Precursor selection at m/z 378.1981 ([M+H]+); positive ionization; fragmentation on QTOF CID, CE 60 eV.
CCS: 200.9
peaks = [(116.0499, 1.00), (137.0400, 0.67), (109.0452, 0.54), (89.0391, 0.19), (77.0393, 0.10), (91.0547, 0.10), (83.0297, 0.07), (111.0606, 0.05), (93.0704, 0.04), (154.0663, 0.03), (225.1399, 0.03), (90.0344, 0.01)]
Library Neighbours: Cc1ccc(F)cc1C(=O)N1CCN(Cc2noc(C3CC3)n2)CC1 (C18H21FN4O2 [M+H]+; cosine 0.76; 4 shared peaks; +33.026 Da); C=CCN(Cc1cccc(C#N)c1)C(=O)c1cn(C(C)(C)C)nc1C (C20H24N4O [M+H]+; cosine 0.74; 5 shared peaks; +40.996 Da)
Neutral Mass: 377.1903
Formula: C23H24FN3O
Groups: amide, tertiary amine, nitrile, benzene ring, piperidine, pyrrolidine, aryl fluoride
Smiles: Cc1cc(F)ccc1C(=O)NC1CC2CCC(C1)N2Cc1ccc(C#N)cc1
